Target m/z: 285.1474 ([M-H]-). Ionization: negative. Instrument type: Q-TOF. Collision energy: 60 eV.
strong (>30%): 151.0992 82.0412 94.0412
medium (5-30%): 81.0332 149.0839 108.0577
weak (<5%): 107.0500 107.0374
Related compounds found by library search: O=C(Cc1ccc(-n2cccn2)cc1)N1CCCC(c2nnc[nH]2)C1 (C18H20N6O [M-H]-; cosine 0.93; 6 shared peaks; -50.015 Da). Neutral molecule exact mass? 286.1542. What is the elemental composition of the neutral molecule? C14H18N6O. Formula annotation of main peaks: 151.0992 C7H11N4-; 149.0839 C7H9N4-; 108.0577 C5H6N3-; 94.0412 C4H4N3-; 82.0412 C3H4N3-; 81.0332 C5H5O-. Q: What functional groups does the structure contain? amide; piperidine; pyrazole. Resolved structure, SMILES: O=C(c1c[nH]nc1C1CC1)N1CCCC(c2nnc[nH]2)C1.
